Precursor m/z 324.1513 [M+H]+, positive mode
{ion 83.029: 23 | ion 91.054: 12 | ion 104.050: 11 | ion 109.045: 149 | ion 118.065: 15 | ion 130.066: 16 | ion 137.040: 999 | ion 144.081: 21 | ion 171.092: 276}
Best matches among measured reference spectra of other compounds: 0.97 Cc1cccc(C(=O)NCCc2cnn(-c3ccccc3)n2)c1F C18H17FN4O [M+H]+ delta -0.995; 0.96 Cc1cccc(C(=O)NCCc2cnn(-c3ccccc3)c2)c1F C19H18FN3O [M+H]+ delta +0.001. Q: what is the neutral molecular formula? C19H18FN3O. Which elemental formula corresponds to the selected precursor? C19H19FN3O+. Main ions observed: 137.040 C8H6FO+, 109.045 C7H6F+. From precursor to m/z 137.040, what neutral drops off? C11H13N3. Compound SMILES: Cc1cccc(C(=O)NCCc2ccn(-c3ccccc3)n2)c1F. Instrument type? Bruker timsTOF Pro 2. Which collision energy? 40 eV. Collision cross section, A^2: 175.9.
